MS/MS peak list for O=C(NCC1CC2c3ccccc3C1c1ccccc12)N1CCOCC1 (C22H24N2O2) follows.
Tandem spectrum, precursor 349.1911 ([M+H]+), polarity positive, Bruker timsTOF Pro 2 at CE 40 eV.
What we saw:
	88.0770 -- 1000 C4H10NO+
	178.0786 -- 491 C14H10+
	114.0559 -- 427 C5H8NO2+
	219.1180 -- 174 C17H15+
	191.0864 -- 117 C15H11+
	171.1137 -- 107 C8H15N2O2+
	91.0552 -- 77 C7H7+
	204.0944 -- 68 C16H12+
CCS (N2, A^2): 185.0
